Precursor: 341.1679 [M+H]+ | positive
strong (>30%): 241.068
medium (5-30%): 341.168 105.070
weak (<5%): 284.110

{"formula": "C20H24N2OS", "precursor_ion": "C20H25N2OS+", "fragments": "241.068 C15H13OS+, 105.070 C8H9+", "groups": "tertiary amine; benzene ring; piperazine", "smiles": "Cc1cccc(COc2ccc(C(=S)N3CCN(C)CC3)cc2)c1", "instrument": "Orbitrap ID-X", "collision_energy": "NCE 20%"}
